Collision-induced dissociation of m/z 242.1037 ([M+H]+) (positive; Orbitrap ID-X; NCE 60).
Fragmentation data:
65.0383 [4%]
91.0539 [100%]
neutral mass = 241.0964
formula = C12H11N5O
fragments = 91.0539 C7H7+
class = Organoheterocyclic compounds > Imidazopyrimidines > Purines and purine derivatives
smiles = Nc1nc(OCc2ccccc2)c2[nH]cnc2n1
name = o6-benzylguanine
